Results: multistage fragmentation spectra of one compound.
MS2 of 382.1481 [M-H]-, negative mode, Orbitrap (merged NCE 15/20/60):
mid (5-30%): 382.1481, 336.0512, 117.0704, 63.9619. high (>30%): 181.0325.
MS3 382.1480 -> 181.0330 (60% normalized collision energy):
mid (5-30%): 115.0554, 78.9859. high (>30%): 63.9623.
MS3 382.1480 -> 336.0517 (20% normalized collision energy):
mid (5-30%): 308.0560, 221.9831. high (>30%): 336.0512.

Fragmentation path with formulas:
C22H24NO3S- -(C13H15NO)-> C9H9O2S-
formula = C22H25NO3S
smiles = Cc1cccc(C2(NC(=O)C3CCS(=O)(=O)c4ccccc43)CCCC2)c1
